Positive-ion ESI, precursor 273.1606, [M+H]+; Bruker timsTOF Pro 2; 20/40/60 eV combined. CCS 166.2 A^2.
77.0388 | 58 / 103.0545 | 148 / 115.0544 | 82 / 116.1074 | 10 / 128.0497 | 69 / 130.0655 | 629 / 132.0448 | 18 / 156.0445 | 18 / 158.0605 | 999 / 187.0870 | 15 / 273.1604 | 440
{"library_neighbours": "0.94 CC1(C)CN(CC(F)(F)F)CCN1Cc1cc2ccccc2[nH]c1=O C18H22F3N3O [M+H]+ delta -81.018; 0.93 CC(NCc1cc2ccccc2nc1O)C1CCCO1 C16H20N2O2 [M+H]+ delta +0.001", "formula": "C16H20N2O2", "precursor_ion": "C16H21N2O2+", "fragments": "158.0605 C10H8NO+; 130.0655 C9H8N+; 128.0497 C9H6N+", "smiles": "Oc1nc2ccccc2cc1CNCCC1CCCO1", "name": "3-({[2-(oxolan-2-yl)ethyl]amino}methyl)quinolin-2-ol"}
